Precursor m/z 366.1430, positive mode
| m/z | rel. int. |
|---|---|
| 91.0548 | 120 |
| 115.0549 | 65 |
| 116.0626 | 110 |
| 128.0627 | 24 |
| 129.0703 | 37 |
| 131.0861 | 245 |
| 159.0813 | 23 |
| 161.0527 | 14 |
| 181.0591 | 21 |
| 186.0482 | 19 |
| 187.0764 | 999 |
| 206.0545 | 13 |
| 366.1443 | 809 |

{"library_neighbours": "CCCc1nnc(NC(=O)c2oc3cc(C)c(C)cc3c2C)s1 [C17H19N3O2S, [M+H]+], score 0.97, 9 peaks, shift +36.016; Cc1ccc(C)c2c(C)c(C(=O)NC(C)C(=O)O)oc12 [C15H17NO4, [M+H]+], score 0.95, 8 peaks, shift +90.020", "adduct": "[M+H]+", "neutral_mass": "365.1351", "formula": "C18H18F3N3O2", "fragments": "187.0764 C12H11O2+, 129.0703 C10H9+", "groups": "amide, benzene ring, furan, pyrazole, trifluoromethyl", "smiles": "Cc1c(C(F)(F)F)nn(C)c1NC(=O)c1oc2c(C)ccc(C)c2c1C", "instrument": "Bruker timsTOF Pro 2", "collision_energy": "20/40/60 eV combined", "ccs": "186.8"}
